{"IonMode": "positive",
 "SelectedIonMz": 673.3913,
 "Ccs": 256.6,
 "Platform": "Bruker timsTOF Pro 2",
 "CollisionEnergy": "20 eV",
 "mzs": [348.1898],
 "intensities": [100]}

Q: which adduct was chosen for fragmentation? [2M+Na]+
Neutral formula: C16H27N3O4
